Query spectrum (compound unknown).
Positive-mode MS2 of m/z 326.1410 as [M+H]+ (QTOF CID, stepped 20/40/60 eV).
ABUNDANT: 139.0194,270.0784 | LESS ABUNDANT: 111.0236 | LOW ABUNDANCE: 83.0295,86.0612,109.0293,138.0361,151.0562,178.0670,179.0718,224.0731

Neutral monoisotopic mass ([M+H]+): 326.1410 - 1.0073 = 325.1337 Da
Elemental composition C16H20FNO5 (+3.6 ppm, RDBE 7), picked from 39 formulas within 10 ppm.
Proposed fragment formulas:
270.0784 C12H13FNO5+, loss of butene (C4H8)
224.0731 C11H11FNO3+, loss of C5H10O2
139.0194 C7H4FO2+, loss of C9H17NO3
138.0361 C7H5FNO+, loss of C9H16O4
111.0236 C6H4FO+, loss of C10H17NO4
Output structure CC(C)(C)OC(=O)C1(NC(=O)c2ccc(O)c(F)c2)CCOC1, formula C16H20FNO5.
